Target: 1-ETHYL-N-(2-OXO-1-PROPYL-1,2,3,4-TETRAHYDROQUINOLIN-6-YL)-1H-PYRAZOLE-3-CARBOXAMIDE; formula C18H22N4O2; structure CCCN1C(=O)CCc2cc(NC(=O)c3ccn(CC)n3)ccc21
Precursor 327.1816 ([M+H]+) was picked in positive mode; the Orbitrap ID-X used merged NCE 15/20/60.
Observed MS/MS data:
             m/z (Th)    Relative intensity
               69.045                     4
               95.024                    28
               97.076                     5
              113.034                     3
              123.055                    45
              141.066                    42
              189.066                    10
              285.135                     5
              327.181                   100
